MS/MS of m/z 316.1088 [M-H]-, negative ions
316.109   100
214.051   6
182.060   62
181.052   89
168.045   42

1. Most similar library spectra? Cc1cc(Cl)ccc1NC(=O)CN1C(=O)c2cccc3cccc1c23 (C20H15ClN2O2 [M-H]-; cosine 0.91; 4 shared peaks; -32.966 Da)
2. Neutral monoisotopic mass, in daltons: 317.1164
3. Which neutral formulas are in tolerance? C11H25ClNO5P (+0.6 ppm), C19H15N3O2 (-1.1 ppm), C12H12FN9O (+3.8 ppm), C8H17F2N5O6 (+4.4 ppm); 27 CHNOPSFCl formulas within 5 ppm
4. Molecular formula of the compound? C19H15N3O2
5. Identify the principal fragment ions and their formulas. 182.060 C12H8NO-, 181.052 C12H7NO-, 168.045 C11H6NO-
6. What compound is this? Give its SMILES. c1(CNC(=O)CN2C(=O)c3cccc4cccc2c34)cccnc1
7. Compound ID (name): 2-(2-oxobenzo[cd]indol-1(2H)-yl)-N-(3-pyridinylmethyl)acetamide
8. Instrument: Orbitrap ID-X
9. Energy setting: merged NCE 20/30/60
